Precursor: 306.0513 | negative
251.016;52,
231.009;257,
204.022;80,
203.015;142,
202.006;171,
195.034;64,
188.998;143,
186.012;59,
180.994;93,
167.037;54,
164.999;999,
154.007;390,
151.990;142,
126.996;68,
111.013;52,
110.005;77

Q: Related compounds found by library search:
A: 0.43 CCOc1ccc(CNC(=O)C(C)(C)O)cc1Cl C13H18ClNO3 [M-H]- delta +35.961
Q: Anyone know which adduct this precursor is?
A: [M-H]-
Q: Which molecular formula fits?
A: C13H13ClF3NO2
Q: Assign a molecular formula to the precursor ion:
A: C13H12ClF3NO2-
Q: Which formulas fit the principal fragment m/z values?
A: 202.006 C11H5ClNO-, 188.998 C10H4ClNO-, 164.999 C8H4ClNO-, 154.007 C7H5ClNO-, 151.990 C7H3ClNO-
Q: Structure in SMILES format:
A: COc1cc(Cl)ccc1CNC(=O)C1CC1C(F)(F)F
Q: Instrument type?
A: Bruker timsTOF Pro 2
Q: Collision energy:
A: 40 eV
Q: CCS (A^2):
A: 166.3
